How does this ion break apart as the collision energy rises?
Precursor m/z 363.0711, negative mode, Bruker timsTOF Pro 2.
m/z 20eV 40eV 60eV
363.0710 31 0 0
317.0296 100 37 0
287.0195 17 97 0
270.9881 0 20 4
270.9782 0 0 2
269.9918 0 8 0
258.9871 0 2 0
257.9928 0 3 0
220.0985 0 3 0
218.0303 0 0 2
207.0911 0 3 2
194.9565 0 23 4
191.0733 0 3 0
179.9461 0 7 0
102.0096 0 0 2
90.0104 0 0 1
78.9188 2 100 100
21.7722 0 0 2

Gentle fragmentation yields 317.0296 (C15H14BrN2O-) as the main ion, while stronger fragmentation makes 78.9188 (Br-) the main ion.
Question: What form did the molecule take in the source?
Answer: [M-H]-
Question: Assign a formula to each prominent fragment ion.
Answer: 317.0296 C15H14BrN2O-; 287.0195 C14H12BrN2-; 270.9881 C13H8BrN2-; 194.9565 C7H4BrN2-; 78.9188 Br-
Question: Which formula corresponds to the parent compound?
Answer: C17H21BrN2O2
Question: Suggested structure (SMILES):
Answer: CCOC1CC(Nc2ccc(Br)cc2C#N)C12CCOCC2
Question: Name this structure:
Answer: 5-bromo-2-({3-ethoxy-7-oxaspiro[3.5]nonan-1-yl}amino)benzonitrile
